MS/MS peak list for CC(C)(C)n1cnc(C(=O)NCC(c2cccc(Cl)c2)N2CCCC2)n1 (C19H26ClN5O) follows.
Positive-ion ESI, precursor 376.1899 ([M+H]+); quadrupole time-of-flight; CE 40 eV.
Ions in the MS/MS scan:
mz 96.020, abundance 131, annotation C3H2N3O+ | mz 137.016, abundance 21, annotation C8H6Cl+ | mz 154.043, abundance 335, annotation C8H9ClN+ | mz 180.022, abundance 97, annotation C9H7ClNO+ | mz 208.089, abundance 35, annotation C12H15ClN+ |
mz 231.044, abundance 257, annotation C11H8ClN4+ | mz 249.055, abundance 1000, annotation C11H10ClN4O+
Collision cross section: 196.4
